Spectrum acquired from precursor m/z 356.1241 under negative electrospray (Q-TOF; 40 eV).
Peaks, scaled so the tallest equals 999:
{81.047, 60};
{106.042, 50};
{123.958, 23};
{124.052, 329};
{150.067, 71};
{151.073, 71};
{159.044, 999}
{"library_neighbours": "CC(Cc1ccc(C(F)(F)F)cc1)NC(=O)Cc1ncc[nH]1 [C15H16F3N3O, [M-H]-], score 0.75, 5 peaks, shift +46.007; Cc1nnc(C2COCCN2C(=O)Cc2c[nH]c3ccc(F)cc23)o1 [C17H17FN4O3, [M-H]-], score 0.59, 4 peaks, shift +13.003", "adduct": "[M+HCOO]-", "formula": "C15H16F3N3O", "fragments": "159.044 C8H6F3-; 150.067 C7H8N3O-; 124.052 C5H6N3O-", "rdbe": "8", "smiles": "N(C(=O)Cc1ncc[nH]1)C(C)Cc1ccccc1C(F)(F)F"}
